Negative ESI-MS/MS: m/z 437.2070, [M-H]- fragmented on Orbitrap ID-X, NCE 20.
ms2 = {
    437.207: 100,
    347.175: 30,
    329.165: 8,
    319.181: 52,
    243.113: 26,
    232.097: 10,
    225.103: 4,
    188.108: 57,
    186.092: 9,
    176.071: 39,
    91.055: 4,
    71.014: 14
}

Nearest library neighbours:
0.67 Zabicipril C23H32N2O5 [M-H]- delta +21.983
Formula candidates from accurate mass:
C18H32F6N2OS (+0.7 ppm), C18H27FN8O4 (+0.8 ppm), C25H30N2O5 (-2.7 ppm), C21H31F5N2S (+3.3 ppm), C17H32ClFN6O4 (-3.4 ppm); 70 CHNOPSFCl formulas within 5 ppm
Neutral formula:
C25H30N2O5
Double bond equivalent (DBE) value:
12
To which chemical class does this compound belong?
Amino acids, peptides, and analogues
Identify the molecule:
quinapril
Identify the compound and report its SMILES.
CCOC(=O)C(CCc1ccccc1)NC(C)C(=O)N1Cc2ccccc2CC1C(=O)O
